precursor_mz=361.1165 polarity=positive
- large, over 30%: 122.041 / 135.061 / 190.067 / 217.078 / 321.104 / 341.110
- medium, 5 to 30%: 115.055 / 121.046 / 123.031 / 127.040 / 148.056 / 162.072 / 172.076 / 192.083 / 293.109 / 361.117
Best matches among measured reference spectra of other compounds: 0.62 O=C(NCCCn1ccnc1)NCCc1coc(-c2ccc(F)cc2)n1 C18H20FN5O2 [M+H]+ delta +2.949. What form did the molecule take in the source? [M+H]+. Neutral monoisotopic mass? 360.1086. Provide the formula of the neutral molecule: C19H15F3N2O2. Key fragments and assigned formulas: 341.110 C19H15F2N2O2+, 321.104 C19H14FN2O2+, 217.078 C12H10FN2O+, 127.040 C9H5N+, 123.031 C6H5NO2+, 122.041 C4H6F2NO+. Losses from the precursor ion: FH (hydrogen fluoride) to 341.110. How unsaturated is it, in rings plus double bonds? 12. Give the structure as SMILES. O=C(NCCc1coc(-c2ccc(F)cc2)n1)C(F)(F)c1ccccc1. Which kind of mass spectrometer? Bruker timsTOF Pro 2. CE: stepped 20/40/60 eV. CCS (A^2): 178.2.
